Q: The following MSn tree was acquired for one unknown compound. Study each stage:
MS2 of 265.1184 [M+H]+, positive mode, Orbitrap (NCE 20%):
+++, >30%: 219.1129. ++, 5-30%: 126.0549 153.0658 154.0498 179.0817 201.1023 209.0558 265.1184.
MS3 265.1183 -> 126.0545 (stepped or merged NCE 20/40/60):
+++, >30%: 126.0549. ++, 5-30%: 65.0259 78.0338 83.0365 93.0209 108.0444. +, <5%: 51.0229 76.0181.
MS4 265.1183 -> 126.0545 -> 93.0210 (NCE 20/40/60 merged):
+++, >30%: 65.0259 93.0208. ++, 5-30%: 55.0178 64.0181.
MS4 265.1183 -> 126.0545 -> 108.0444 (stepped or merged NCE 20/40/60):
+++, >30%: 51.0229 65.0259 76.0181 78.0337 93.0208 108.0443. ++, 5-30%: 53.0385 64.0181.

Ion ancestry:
C13H17N2O4+ -(C7H9NO2)-> C6H8NO2+ -(CH5O)-> C5H3NO+
C13H17N2O4+ -(C7H9NO2)-> C6H8NO2+ -(H2O)-> C6H6NO+
formula: C13H16N2O4
smiles: N(C(=O)c1cc(OC)ccn1)C(CC1CC1)C(=O)O
